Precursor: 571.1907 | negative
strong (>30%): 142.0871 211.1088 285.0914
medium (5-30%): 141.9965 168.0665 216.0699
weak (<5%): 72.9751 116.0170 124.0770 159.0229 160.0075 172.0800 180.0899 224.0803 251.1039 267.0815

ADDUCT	[2M-H]-
NEUTRAL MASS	286.0987
FORMULA	C12H18N2O4S
GROUPS	carboxylic acid, amide, lactam, thioether
SMILES	C1CC(NC(=O)CN2CSCC2=O)CCC1C(=O)O
NAME	4-[2-(4-oxo-1,3-thiazolidin-3-yl)acetamido]cyclohexane-1-carboxylic acid
INSTRUMENT	Bruker timsTOF Pro 2
COLLISION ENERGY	60 eV
CCS	238.0
